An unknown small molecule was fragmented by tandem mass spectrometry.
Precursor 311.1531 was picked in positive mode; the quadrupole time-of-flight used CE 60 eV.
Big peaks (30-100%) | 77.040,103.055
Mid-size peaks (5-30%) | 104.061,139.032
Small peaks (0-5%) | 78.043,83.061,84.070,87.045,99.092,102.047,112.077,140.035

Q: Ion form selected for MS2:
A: [M+H]+
Q: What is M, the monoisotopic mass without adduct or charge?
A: 310.1448
Q: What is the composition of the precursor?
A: C16H24ClN2O2+
Q: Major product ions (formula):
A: 139.032 C8H8Cl+, 103.055 C8H7+, 77.040 C6H5+
Q: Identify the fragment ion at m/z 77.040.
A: C6H5+
Q: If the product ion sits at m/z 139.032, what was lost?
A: C8H16N2O2
Q: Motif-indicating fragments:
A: 77.040 = phenyl
Q: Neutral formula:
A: C16H23ClN2O2
Q: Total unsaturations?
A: 6
Q: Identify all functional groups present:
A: carboxylic acid; tertiary amine; benzene ring; piperazine; aryl chloride
Q: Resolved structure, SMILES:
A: C(CC(=O)O)CN1CCN(C(C)c2ccccc2Cl)CC1
